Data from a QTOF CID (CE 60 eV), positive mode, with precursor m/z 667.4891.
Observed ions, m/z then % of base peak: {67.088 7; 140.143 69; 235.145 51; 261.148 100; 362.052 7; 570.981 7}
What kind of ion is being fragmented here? [2M+H]+. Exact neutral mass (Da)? 333.2416. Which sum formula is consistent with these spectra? C19H31N3O2. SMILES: COc1ccc(CN(C)C(=O)NC2CC(C)(C)NC(C)(C)C2)cc1.
